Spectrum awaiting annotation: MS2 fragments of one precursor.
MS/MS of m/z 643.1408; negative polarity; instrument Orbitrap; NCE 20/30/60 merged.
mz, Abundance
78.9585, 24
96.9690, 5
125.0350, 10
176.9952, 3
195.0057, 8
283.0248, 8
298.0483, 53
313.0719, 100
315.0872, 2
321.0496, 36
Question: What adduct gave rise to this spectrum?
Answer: [M+Cl]-
Question: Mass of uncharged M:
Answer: 608.1741
Question: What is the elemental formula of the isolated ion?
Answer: C28H32ClO15-
Question: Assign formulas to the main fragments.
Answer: 313.0719 C17H13O6-, 298.0483 C16H10O6-
Question: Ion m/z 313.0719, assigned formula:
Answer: C17H13O6-
Question: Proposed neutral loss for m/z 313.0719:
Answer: C11H19ClO9
Question: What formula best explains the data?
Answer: C28H32O15
Question: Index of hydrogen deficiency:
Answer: 13
Question: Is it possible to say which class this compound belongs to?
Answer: Isoflavonoids
Question: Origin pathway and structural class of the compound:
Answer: Shikimates and Phenylpropanoids / Isoflavonoids / Isoflavones
Question: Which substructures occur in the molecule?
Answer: phenol, alcohol, methoxy, glycoside, benzene ring
Question: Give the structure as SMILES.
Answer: COc1ccc(-c2coc3cc(OC4OC(COC5OCC(O)C(O)C5O)C(O)C(O)C4O)c(OC)c(O)c3c2=O)cc1
Question: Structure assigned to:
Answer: Kakkalide
Question: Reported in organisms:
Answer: Pueraria montana
